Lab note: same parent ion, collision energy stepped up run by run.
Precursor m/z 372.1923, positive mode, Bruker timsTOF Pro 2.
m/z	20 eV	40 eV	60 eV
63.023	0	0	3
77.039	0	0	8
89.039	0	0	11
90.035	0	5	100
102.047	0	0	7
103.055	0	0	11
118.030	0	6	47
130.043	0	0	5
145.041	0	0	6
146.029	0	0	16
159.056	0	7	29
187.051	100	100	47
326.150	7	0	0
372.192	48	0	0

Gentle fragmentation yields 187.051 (C10H7N2O2+) as the main ion, while stronger fragmentation makes 90.035 (C6H4N+) the main ion.
- What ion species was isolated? [M+H]+
- Exercise: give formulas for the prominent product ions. 187.051 C10H7N2O2+, 159.056 C9H7N2O+, 118.030 C7H4NO+, 103.055 C8H7+, 90.035 C6H4N+, 89.039 C7H5+
- Elemental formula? C20H25N3O4
- Any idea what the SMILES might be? CCOC(=O)CCC1CCCN(C(=O)c2ccc(-c3nnc(C)o3)cc2)C1
